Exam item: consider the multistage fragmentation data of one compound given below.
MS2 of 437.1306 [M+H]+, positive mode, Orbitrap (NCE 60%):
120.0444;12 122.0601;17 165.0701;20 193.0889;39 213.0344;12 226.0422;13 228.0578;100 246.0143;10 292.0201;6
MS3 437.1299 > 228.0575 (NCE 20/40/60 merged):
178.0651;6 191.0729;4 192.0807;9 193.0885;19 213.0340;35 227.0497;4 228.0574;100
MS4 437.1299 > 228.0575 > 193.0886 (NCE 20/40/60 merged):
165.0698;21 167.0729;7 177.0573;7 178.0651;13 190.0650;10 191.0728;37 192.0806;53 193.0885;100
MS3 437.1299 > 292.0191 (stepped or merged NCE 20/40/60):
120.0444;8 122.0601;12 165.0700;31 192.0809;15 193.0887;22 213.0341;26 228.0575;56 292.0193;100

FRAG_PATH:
C21H26ClN2O4S+ -(C7H15NO4S)-> C14H11ClN+ -(Cl)-> C14H11N+
C21H26ClN2O4S+ -(C7H15NO2)-> C14H11ClNO2S+
- What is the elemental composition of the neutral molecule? C21H25ClN2O4S
- Class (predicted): Fatty acids and conjugates
- Putative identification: Tianeptine
- Deduced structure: CN1c2ccccc2C(NCCCCCCC(=O)O)c2ccc(Cl)cc2S1(=O)=O
